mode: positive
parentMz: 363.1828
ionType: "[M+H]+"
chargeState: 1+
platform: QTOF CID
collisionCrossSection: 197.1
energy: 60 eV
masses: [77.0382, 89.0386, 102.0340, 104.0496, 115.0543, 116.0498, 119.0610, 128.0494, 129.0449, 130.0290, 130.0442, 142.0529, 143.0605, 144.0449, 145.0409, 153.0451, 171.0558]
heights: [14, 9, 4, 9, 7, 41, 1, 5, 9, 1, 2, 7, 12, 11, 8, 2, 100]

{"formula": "C21H22N4O2", "smiles": "COc1ccccc1N1CCN(C(=O)c2cnn(-c3ccccc3)c2)CC1"}
